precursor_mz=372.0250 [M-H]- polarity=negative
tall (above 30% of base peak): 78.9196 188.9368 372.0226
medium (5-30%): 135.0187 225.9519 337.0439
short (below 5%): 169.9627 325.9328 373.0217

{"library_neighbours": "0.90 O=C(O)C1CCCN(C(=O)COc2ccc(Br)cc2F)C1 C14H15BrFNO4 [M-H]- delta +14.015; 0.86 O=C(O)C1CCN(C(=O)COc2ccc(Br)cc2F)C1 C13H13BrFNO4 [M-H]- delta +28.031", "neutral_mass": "373.0325", "formula": "C15H17BrFNO4", "fragments": "188.9368 C6H3BrFO-, 78.9196 Br-", "diagnostic_ions": "78.9196 = bromide", "smiles": "O=C(COc1ccc(Br)cc1F)NC1CCC(C(=O)O)CC1", "name": "4-[2-(4-bromo-2-fluorophenoxy)acetamido]cyclohexane-1-carboxylic acid", "instrument": "Bruker timsTOF Pro 2", "collision_energy": "stepped 20/40/60 eV", "ccs": "186.1"}
